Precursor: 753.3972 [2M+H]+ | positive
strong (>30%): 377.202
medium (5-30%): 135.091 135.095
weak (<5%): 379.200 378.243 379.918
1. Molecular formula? C19H28N4O2S
2. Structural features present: secondary amine; sulfonamide; benzene ring; pyridine
3. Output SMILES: CC(C)(C)NS(=O)(=O)c1ccccc1CNCc1cnccc1N(C)C
4. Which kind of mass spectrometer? Bruker timsTOF Pro 2
5. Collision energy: 40 eV
6. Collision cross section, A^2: 262.5
